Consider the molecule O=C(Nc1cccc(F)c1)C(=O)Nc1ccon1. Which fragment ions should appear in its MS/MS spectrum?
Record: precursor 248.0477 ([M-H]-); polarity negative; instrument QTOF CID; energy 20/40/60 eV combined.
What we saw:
M/Z	RA	Ion
177.047	100
83.025	57	C3H3N2O-
110.041	45	C6H5FN-
135.036	12	C7H4FN2-
90.036	9
248.047	8	C11H7FN3O3-
129.046	6
95.030	3	C6H4F-
CCS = 151.3
